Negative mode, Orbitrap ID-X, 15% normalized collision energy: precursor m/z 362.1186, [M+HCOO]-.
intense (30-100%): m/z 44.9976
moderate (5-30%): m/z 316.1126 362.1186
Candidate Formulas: C11H22F2NO5P (+0.1 ppm), C13H20FN3O3S (-1.7 ppm), C16H19N3O2S (+1.9 ppm), C21H16FNO (-3.8 ppm), C13H23ClF3NS (+3.8 ppm); 23 CHNOPSFCl formulas within 5 ppm
Formula: C16H19N3O2S
Smiles: O=C(NCc1ccnc(-c2cccs2)c1)NC1CCOCC1
